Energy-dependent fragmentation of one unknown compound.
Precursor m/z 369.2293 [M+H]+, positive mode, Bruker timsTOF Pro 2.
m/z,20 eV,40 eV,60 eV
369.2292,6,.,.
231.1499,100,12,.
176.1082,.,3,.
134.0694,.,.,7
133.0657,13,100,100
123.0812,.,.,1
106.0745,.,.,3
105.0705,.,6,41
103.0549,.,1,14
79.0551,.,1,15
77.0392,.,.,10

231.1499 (C14H19N2O+) dominates at low energy and 133.0657 (C9H9O+) at high energy.
fragments	231.1499 C14H19N2O+; 133.0657 C9H9O+; 105.0705 C8H9+; 103.0549 C8H7+; 79.0551 C6H7+; 77.0392 C6H5+
formula	C21H28N4O2
smiles	CCc1ccc(C(=O)N2CCN(Cc3nc(C4CCCC4)no3)CC2)cc1
name	1-[(3-cyclopentyl-1,2,4-oxadiazol-5-yl)methyl]-4-(4-ethylbenzoyl)piperazine
